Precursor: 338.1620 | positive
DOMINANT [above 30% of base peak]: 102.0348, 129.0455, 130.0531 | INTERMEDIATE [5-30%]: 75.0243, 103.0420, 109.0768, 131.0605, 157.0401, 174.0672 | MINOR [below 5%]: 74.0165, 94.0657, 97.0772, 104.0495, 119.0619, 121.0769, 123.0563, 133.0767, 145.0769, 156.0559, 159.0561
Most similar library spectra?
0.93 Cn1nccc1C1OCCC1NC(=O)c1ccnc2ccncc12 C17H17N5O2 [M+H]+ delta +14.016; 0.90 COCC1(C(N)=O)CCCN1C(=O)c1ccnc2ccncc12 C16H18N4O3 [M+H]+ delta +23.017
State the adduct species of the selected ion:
[M+H]+
So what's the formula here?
C18H19N5O2
SMILES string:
Cc1nn(C)cc1C1OCCC1NC(=O)c1ccnc2ccncc12
MS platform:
Bruker timsTOF Pro 2
Energy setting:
60 eV
Collision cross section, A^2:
175.6
